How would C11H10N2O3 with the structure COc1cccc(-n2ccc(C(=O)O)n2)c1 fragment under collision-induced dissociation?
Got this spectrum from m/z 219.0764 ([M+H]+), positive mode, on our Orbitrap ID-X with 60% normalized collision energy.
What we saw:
> 30 %	103.042 129.045 130.053 142.053 158.047
5–30 %	79.042 95.049 114.034 157.040 176.058 204.053 219.077
